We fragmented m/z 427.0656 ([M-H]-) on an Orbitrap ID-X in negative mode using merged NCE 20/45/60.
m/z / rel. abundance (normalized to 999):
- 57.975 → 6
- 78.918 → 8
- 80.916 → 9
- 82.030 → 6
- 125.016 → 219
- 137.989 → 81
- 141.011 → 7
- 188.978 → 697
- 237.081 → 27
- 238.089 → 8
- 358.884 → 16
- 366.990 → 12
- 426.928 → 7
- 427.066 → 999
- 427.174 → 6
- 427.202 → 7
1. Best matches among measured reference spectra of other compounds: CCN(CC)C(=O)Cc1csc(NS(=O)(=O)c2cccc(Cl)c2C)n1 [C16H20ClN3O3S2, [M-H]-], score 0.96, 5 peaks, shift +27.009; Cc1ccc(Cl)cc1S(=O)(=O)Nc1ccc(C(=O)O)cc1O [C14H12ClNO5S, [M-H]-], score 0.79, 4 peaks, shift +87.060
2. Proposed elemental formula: C17H21ClN4O3S2
3. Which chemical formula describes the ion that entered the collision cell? C17H20ClN4O3S2-
4. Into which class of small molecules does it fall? Benzenoids > Benzene and substituted derivatives > Benzenesulfonamides
5. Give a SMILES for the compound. Cc1c(Cl)cccc1S(=O)(=O)Nc1nc(CC(=O)N2CCN(C)CC2)cs1
